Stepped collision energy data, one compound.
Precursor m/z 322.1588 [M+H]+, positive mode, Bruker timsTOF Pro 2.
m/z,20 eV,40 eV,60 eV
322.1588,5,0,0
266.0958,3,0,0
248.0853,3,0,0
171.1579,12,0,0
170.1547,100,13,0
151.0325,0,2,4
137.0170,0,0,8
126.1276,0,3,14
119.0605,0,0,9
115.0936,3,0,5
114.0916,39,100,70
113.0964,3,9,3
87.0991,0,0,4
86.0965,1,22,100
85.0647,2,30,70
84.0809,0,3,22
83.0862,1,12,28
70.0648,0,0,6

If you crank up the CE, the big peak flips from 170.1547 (C10H20NO+) to 86.0965 (C5H12N+).
1. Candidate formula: C16H23N3O2S
2. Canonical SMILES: CCN(Cc1nc(-c2ccsc2)no1)C1CCOC(C)(C)C1
